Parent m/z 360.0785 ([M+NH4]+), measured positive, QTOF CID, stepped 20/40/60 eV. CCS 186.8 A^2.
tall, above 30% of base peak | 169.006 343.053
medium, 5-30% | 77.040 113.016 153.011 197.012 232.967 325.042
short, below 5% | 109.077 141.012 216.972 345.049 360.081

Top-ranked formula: C14H15ClN2O4S
SMILES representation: C1(C#N)CCCN(S(=O)(=O)c2cc(Cl)c(C)c(C(=O)O)c2)C1
So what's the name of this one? 3-chloro-5-[(3-cyanopiperidin-1-yl)sulfonyl]-2-methylbenzoic acid
